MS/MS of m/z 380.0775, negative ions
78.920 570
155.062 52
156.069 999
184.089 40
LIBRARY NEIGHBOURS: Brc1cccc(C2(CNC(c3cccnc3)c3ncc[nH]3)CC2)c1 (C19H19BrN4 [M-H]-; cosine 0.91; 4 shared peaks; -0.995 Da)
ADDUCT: [M-H]-
FORMULA: C20H20BrN3
FRAGMENTS: 184.089 C11H10N3-; 156.069 C10H8N2-; 155.062 C10H7N2-; 78.920 Br-
SMILES: Brc1cccc(C2(CNC(c3ccccc3)c3ncc[nH]3)CC2)c1
INSTRUMENT: Bruker timsTOF Pro 2
COLLISION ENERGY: 40 eV
CCS: 188.9
